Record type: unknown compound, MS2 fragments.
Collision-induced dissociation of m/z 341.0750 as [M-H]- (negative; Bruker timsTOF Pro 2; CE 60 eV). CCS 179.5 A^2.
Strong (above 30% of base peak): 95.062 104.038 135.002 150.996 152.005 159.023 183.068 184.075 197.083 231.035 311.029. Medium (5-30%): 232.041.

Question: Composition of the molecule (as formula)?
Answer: C13H18N4O3S2
Question: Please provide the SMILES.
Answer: Cc1nc(S(=O)(=O)Nc2cccc(N=S(C)(C)=O)c2)cn1C
Question: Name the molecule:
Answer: N-(3-{[dimethyl(oxo)-lambda6-sulfanylidene]amino}phenyl)-1,2-dimethyl-1H-imidazole-4-sulfonamide
